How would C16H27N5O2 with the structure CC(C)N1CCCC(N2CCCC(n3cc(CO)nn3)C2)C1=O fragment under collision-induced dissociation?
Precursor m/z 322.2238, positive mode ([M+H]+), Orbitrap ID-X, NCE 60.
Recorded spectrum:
STRONG, above 30% of base peak: [112.1122 [C7H14N+],70.0651 [C4H8N+],193.1702 [C12H21N2+],136.1122 [C9H14N+],82.0652 [C5H8N+]]
MEDIUM, 5-30%: [84.0808 [C5H10N+],83.0730 [C5H9N+],122.0965 [C8H12N+],124.1122 [C8H14N+],110.0965 [C7H12N+],165.1389 [C10H17N2+],68.0495 [C4H6N+],112.0759 [C6H10NO+],126.0915 [C7H12NO+],108.0809 [C7H10N+],150.1154 [C9H14N2+],72.0808 [C4H10N+],151.1231 [C9H15N2+],80.0495 [C5H6N+],96.0809 [C6H10N+]]
